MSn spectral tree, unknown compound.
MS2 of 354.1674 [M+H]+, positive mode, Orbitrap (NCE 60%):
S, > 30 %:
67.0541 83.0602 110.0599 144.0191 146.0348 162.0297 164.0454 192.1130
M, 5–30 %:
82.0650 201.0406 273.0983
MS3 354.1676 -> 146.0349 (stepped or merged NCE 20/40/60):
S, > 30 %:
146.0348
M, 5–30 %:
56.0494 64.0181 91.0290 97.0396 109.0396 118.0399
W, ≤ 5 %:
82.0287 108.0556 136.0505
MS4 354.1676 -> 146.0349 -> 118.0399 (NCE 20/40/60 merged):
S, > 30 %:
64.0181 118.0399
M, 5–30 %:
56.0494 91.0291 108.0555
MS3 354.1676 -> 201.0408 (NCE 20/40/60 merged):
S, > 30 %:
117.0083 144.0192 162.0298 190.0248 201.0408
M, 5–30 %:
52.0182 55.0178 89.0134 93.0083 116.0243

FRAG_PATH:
C17H20N7O2+ -(C10H16N4O)-> C7H4N3O+ -(CO)-> C6H4N3+
C17H20N7O2+ -(C8H15N3)-> C9H5N4O2+
FORMULA: C17H19N7O2
SMILES: Cc1cnn(C2CCCN(C(=O)c3ccnc4c(C(N)=O)cnn34)C2)c1
